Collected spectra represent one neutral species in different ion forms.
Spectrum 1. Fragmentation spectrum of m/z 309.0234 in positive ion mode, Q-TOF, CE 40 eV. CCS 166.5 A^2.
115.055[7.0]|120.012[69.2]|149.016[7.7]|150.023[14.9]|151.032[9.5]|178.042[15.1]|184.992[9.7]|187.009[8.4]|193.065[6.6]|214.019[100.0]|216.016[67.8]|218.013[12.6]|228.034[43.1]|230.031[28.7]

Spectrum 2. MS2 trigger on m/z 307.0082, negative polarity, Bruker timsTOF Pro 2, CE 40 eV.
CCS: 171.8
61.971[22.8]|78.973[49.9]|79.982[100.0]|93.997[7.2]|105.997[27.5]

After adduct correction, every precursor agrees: 308.0161 from 309.0234 as [M+H]+, 308.0155 from 307.0082 as [M-H]-.
- Chemical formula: C11H14Cl2N2O2S
- Major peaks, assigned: from the [M+H]+ precursor, 228.034 C11H12Cl2N+, 214.019 C10H10Cl2N+, 178.042 C10H9ClN+, 150.023 C9H7Cl+, 120.012 C3H6NO2S+
- SMILES: NS(=O)(=O)CCN1CCc2cc(Cl)cc(Cl)c2C1
- Title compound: 2-(6,8-dichloro-1,2,3,4-tetrahydroisoquinolin-2-yl)ethane-1-sulfonamide
